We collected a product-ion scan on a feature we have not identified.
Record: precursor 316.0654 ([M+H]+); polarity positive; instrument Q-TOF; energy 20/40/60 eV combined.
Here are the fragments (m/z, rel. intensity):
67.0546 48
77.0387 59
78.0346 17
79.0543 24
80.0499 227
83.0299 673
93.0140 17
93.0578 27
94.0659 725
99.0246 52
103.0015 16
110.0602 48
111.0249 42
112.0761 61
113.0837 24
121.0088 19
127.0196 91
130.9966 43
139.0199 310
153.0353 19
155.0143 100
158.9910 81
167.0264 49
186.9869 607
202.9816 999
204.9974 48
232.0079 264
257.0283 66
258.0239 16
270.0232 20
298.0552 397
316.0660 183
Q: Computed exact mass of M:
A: 315.0577
Q: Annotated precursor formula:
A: C13H15FNO5S+
Q: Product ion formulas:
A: 298.0552 C13H13FNO4S+; 232.0079 C8H7FNO4S+; 202.9816 C7H4FO4S+; 186.9869 C7H4FO3S+; 139.0199 C7H4FO2+
Q: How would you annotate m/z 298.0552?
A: C13H13FNO4S+
Q: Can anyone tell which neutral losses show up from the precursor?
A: H2O (water) to 298.0552
Q: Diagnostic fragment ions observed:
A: 77.0387 = phenyl
Q: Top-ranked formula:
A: C13H14FNO5S
Q: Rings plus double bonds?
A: 7
Q: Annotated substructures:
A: carboxylic acid; alcohol; sulfonamide; benzene ring; aryl fluoride
Q: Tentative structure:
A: O=C(O)c1ccc(S(=O)(=O)N2CC(O)(C3CC3)C2)c(F)c1
